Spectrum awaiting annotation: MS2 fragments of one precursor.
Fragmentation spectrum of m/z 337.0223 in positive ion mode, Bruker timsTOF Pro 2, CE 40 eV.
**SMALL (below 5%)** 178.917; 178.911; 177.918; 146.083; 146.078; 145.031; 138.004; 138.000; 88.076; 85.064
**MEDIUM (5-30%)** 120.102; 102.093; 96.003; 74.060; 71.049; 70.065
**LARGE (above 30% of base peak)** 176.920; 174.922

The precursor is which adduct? [M+H]+. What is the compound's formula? C11H17BrN2O3S. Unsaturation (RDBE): 4. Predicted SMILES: COCCC(CO)NC(=O)NCc1ccc(Br)s1. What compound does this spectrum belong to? 1-[(5-bromothiophen-2-yl)methyl]-3-(1-hydroxy-4-methoxybutan-2-yl)urea.
